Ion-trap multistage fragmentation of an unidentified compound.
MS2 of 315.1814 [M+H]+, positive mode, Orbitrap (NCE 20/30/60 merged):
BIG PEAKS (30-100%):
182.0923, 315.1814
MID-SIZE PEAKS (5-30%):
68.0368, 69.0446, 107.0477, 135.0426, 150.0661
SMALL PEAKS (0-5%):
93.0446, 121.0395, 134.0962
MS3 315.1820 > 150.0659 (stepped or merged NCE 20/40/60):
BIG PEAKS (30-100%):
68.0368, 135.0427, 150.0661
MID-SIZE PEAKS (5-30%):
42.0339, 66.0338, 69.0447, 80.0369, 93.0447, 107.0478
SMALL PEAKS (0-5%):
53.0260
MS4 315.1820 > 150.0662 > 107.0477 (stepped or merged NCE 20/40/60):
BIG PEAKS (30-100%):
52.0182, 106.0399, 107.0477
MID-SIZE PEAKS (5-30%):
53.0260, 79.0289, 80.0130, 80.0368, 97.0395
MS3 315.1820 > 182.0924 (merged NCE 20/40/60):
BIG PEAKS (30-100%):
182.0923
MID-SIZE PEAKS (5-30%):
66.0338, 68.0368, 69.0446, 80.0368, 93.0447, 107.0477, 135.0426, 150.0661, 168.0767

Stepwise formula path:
C17H23N4O2+ -(C10H15NO)-> C7H8N3O+ -(C2H3O)-> C5H5N3+
C17H23N4O2+ -(C9H11N)-> C8H12N3O2+
- What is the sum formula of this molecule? C17H22N4O2
- Proposed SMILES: COCc1nc(OC)cc(N2CC(C)(C)C2c2cccnc2)n1
